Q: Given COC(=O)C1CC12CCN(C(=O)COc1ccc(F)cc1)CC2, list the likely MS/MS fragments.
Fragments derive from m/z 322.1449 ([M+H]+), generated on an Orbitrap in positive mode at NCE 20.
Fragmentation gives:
m/e	INTENSITY [%]
93.0698	7
109.0647	62
121.0647	6
138.0913	48
150.0913	10
166.0662	12
168.1019	4
178.0862	100
182.0612	28
262.1234	48
290.1185	74
322.1447	93
